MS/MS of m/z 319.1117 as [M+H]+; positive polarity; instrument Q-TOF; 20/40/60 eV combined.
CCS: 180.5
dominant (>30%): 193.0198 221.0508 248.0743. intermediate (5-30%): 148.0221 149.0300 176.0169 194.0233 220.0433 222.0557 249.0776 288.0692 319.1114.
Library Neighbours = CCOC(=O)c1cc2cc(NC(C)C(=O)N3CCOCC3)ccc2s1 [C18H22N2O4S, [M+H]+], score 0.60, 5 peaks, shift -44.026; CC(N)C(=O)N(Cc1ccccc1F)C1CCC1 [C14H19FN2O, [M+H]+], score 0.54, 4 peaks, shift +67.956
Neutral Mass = 318.1038
Formula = C16H18N2O3S
Smiles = CCOC(=O)c1cc2cc(NC3CCN(C)C3=O)ccc2s1
